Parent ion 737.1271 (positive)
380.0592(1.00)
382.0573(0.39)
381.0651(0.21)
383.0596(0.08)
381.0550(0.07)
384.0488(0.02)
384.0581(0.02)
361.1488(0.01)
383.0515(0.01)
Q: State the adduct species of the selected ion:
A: [2M+Na]+
Q: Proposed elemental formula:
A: C18H16ClN3OS
Q: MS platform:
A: Bruker timsTOF Pro 2
Q: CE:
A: 40 eV
Q: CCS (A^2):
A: 256.5
